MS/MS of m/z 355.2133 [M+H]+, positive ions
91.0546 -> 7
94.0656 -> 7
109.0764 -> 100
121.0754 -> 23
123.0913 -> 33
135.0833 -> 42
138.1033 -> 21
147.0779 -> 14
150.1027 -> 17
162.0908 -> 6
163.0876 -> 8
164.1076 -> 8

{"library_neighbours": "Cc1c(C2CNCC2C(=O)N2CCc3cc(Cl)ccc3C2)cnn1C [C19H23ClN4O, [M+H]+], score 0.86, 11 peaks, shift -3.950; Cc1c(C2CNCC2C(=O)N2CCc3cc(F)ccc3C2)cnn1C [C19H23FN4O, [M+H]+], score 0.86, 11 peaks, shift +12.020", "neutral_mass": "354.2056", "candidate_formulas": "C20H26N4O2 (+1.3 ppm), C10H27FN10OS (-3.9 ppm), C14H31ClN4O4 (+7.5 ppm), C16H22N10 (+8.8 ppm), C8H23F5N10 (+9.3 ppm); 39 CHNOPSFCl formulas within 10 ppm", "formula": "C20H26N4O2", "groups": "amide; methoxy; secondary amine; benzene ring; pyrrolidine; pyrazole", "smiles": "COc1ccc2c(c1)CN(C(=O)C1CNCC1c1cnn(C)c1C)CC2", "instrument": "Bruker timsTOF Pro 2", "collision_energy": "60 eV", "ccs": "186.5"}
